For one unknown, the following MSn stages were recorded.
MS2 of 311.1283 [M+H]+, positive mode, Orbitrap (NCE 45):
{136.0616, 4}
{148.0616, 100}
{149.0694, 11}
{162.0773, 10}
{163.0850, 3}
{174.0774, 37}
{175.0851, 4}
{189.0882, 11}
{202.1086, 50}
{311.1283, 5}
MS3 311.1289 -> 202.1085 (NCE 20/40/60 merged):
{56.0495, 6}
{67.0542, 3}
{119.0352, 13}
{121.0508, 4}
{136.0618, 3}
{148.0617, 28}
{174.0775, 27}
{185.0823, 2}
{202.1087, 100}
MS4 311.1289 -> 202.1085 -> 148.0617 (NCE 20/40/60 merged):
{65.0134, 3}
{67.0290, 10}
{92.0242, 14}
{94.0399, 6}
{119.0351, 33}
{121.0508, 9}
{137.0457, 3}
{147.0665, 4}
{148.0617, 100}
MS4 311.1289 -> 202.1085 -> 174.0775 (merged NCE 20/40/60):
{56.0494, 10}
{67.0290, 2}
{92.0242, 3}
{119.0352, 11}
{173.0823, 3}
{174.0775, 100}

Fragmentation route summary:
C12H19N6O2S+ -(C2H7NO2S)-> C10H12N5+ -(C4H6)-> C6H6N5+
C12H19N6O2S+ -(C2H7NO2S)-> C10H12N5+ -(C2H4)-> C8H8N5+
Question: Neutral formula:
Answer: C12H18N6O2S
Question: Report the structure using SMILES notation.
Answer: CCS(=O)(=O)NC1CCN(c2ncnc3nc[nH]c23)CC1
